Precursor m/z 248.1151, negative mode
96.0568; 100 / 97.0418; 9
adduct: [M-H]-
neutral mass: 249.1226
candidate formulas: C11H15N5O2 (-0.8 ppm), C6H15F4N5O (+4.4 ppm), C10H20ClN3O2 (-8.1 ppm); 9 CHNOPSFCl formulas within 10 ppm
formula: C11H15N5O2
precursor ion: C11H14N5O2-
fragments: 97.0418 C4H5N2O-; 96.0568 C4H6N3-
rdbe: 7
groups: amide
smiles: Cc1nc(C)n(CCC(=O)Nc2cc(C)on2)n1
instrument: Bruker timsTOF Pro 2
collision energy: 40 eV
ccs: 163.0
